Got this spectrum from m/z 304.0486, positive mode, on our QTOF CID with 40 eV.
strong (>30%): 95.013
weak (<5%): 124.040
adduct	[M+H]+
formula	C14H10ClN3O3
precursor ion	C14H11ClN3O3+
groups	amide; benzene ring; furan; aryl chloride
smiles	O=C(NCc1nc(-c2ccc(Cl)cc2)no1)c1ccco1
name	N-{[3-(4-chlorophenyl)-1,2,4-oxadiazol-5-yl]methyl}furan-2-carboxamide
